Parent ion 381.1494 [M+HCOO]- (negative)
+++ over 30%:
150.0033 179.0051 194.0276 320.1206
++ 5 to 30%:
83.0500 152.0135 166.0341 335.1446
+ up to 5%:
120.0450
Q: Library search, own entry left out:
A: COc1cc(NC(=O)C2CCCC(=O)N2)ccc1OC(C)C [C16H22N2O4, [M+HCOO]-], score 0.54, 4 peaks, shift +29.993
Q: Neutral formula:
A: C17H24N2O3S
Q: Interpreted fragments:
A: 335.1446 C17H23N2O3S-, 320.1206 C16H20N2O3S-, 194.0276 C9H8NO2S-, 179.0051 C8H5NO2S-, 166.0341 C8H8NOS-, 150.0033 C7H4NOS-, 120.0450 C7H6NO-, 83.0500 C5H7O-
Q: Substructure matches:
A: urea, benzene ring, morpholine
Q: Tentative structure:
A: CS(=O)c1ccc(CNC(=O)N2CCOC3(CCCC3)C2)cc1
Q: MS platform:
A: Bruker timsTOF Pro 2
Q: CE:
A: 40 eV
Q: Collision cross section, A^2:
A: 193.1
